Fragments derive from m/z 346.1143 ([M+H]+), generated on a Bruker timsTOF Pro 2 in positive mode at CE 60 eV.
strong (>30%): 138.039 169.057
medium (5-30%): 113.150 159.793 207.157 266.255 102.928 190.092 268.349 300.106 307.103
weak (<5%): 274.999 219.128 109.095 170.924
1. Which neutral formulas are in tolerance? C15H23NO4S2 (+0.5 ppm), C9H21Cl2N7O3 (-3.7 ppm), C13H20N3O6P (-5.6 ppm), C13H12FN9O2 (-8.0 ppm), C10H21ClFN5O3S (+9.4 ppm); 72 CHNOPSFCl formulas within 10 ppm
2. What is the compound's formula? C15H23NO4S2
3. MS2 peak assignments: 169.057 C8H11NOS+
4. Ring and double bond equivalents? 5
5. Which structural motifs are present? sulfonamide, morpholine, thiophene
6. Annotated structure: O=S(=O)(CCC1CCOCC1)N1CCOC(c2cccs2)C1
